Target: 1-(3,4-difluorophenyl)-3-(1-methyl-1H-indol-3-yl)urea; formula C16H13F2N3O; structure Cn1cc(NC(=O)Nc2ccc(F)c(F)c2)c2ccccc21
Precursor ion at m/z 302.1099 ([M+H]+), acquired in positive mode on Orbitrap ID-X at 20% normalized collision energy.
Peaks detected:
major [>30%]: 130.046 [C6H6F2N+] 145.076 [C9H9N2+] 147.091 [C9H11N2+] 173.071 [C10H9N2O+] 302.109 [C16H14F2N3O+]
minor [<5%]: 148.075
